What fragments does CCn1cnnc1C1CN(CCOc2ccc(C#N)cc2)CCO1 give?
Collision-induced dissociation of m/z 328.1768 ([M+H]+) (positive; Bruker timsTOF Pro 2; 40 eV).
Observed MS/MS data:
85.053 : 156 | 98.072 : 129 = C4H8N3+ | 99.069 : 114 | 112.076 : 179 = C6H10NO+ | 118.066 : 111 = C8H8N+ | 124.087 : 114 = C6H10N3+ | 126.067 : 77 = C5H8N3O+ | 146.060 : 295 = C9H8NO+ | 189.103 : 107 = C11H13N2O+ | 201.103 : 130 = C12H13N2O+ | 217.098 : 999 = C12H13N2O2+ | 231.113 : 390 = C13H15N2O2+
CCS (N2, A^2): 180.2
